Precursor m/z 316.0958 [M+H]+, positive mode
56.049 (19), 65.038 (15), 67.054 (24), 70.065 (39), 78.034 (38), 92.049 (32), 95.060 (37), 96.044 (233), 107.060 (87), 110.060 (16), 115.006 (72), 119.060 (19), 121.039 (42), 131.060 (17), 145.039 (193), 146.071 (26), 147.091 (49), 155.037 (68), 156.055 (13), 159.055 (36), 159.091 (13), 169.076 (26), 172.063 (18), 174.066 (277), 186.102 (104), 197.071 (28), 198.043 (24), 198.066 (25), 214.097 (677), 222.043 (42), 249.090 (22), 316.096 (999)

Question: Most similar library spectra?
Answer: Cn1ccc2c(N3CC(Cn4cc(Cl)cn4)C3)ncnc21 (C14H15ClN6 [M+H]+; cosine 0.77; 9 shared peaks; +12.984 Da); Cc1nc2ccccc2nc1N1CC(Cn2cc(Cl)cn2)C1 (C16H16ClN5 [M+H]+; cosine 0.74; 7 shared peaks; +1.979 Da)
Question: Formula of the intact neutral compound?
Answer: C15H14ClN5O
Question: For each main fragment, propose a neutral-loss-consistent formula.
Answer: 214.097 C12H12N3O+; 186.102 C11H12N3+; 174.066 C9H8N3O+; 145.039 C8H5N2O+; 107.060 C6H7N2+
Question: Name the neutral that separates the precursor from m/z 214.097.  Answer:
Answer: C3H3ClN2
Question: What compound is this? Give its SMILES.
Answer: c1cccc2nc(N3CC(Cn4cc(Cl)cn4)C3)cc(=O)n12
Question: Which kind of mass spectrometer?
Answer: Orbitrap ID-X
Question: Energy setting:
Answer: merged NCE 20/30/60
